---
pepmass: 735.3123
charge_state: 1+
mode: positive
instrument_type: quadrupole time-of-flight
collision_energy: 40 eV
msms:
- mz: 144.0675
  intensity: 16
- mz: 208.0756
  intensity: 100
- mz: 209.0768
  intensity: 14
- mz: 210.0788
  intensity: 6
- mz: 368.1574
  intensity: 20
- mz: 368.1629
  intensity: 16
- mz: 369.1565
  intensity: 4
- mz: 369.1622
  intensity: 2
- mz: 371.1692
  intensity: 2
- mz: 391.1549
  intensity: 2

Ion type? [2M+H]+
Which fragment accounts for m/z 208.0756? C14H10NO+
Assigned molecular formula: C20H21N3O4
Which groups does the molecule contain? amide; methoxy; benzene ring; pyridine; furan
Tentative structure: C(OC)C(=O)N(C)CC(=O)NC(c1cccnc1)c1cc2ccccc2o1
Can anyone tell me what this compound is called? N-({[(1-benzofuran-2-yl)(pyridin-3-yl)methyl]carbamoyl}methyl)-2-methoxy-N-methylacetamide
